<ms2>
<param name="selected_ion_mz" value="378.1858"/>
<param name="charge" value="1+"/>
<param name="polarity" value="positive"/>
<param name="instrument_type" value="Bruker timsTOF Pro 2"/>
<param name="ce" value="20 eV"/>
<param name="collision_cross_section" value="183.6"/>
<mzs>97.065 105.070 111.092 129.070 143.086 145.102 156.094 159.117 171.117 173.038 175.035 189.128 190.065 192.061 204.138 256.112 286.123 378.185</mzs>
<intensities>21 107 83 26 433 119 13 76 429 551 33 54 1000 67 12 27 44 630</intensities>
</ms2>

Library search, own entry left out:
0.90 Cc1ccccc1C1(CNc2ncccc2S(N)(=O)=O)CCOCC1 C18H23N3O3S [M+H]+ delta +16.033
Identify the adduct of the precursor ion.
[M+H]+
Determine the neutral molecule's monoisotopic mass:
377.1773
Which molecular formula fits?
C19H27N3O3S
Which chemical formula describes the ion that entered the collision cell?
C19H28N3O3S+
Substructure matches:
sulfonamide, benzene ring, pyrazole
Write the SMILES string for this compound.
Cc1ccccc1C1(CNS(=O)(=O)c2c(C)nn(C)c2C)CCOCC1
